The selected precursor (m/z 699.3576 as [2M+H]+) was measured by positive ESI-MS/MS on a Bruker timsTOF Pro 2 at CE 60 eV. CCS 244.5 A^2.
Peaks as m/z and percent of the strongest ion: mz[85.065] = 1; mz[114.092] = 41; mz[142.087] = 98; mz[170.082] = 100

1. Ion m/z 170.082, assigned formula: C8H12NO3+
2. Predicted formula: C16H23N5O4
3. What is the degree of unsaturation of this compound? 8
4. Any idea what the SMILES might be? N1(CC(=O)N2CCN(c3cnn(C)c3)C(=O)C2)CCCCC(O)C1=O
